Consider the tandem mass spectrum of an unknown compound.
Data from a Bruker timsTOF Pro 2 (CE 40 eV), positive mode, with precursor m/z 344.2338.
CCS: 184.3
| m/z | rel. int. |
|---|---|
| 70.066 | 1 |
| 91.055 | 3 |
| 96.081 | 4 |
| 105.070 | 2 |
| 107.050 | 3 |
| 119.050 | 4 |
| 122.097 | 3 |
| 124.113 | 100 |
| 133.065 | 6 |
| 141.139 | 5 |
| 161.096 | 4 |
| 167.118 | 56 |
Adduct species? [M+H]+. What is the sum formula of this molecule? C20H29N3O2. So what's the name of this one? 1-[(2-cyclobutoxyphenyl)methyl]-3-(octahydroindolizin-7-yl)urea. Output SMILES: O=C(NCc1ccccc1OC1CCC1)NC1CCN2CCCC2C1.
